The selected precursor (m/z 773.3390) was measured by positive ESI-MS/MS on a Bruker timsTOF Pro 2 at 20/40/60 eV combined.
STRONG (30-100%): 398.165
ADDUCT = [2M+Na]+
FORMULA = C23H22FN3O
PRECURSOR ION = C46H44F2N6NaO2+
